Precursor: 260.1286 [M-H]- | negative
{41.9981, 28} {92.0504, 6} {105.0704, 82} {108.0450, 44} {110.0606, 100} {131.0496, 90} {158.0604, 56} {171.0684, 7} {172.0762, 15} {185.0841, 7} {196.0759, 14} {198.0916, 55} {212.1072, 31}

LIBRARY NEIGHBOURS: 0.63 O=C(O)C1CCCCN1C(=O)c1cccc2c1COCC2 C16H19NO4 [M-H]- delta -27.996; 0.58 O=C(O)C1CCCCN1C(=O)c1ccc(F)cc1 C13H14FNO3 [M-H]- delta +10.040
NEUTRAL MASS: 261.1365
FORMULA: C15H19NO3
SMILES: Cc1cccc(C(=O)N2CCCCC2C(=O)O)c1C
NAME: 1-(2,3-DIMETHYLBENZOYL)PIPERIDINE-2-CARBOXYLIC ACID
INSTRUMENT: Orbitrap ID-X
COLLISION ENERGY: 60% (normalized)
